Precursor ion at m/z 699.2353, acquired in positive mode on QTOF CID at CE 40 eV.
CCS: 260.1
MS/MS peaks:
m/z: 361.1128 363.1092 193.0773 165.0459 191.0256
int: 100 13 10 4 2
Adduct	[2M+Na]+
Formula	C15H22N4OS2
Fragments	361.1128 C15H22N4NaOS2+; 193.0773 C8H14N2NaS+; 165.0459 C6H10N2NaS+
Smiles	CC(C)(C)c1nc(CNC(=O)NCc2nc(C)c(C)s2)cs1
Name	1-[(2-tert-butyl-1,3-thiazol-4-yl)methyl]-3-[(4,5-dimethyl-1,3-thiazol-2-yl)methyl]urea
